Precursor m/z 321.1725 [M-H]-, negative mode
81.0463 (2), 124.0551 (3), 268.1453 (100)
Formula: C19H22N4O
Fragments: 268.1453 C16H18N3O-
Smiles: C(=O)(NC1c2ccccc2CCC1C)c1cnn(CCC#N)c1C
Instrument: Bruker timsTOF Pro 2
Collision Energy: 20 eV
Ccs: 186.2
